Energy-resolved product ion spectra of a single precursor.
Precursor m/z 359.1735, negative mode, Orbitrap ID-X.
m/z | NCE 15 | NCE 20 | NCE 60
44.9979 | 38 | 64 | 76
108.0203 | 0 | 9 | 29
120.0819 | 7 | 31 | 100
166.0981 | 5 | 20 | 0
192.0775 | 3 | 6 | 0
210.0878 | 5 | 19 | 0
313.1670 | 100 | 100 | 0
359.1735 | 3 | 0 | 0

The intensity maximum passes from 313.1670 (C17H21N4O2-) at low energy to 120.0819 (C8H10N-) at high energy.
adduct	[M+HCOO]-
fragments	313.1670 C17H21N4O2-, 166.0981 C8H12N3O-, 120.0819 C8H10N-, 108.0203 C4H2N3O-
formula	C17H22N4O2
smiles	Cc1ccc(NC(=O)Nc2cnn(C3CCOCC3)c2)cc1C
